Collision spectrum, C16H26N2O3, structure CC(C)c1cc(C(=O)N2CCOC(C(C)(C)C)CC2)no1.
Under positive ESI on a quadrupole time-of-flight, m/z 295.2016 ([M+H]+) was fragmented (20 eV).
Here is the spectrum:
S (>30%):
181.0979, 199.1084, 211.1086
M (5-30%):
97.1019, 182.0949, 295.2031
W (<5%):
138.0560
CCS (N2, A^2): 174.4
